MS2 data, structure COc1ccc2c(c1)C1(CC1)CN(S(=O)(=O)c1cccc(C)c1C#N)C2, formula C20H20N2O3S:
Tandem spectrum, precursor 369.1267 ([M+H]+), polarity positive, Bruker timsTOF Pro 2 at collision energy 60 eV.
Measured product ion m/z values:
Abundant (>30%)	115.0544 [C9H7+], 116.0495 [C8H6N+], 128.0622 [C10H8+], 129.0695 [C10H9+], 141.0702 [C11H9+], 143.0494 [C10H7O+], 158.0728 [C11H10O+], 160.0761 [C10H10NO+]
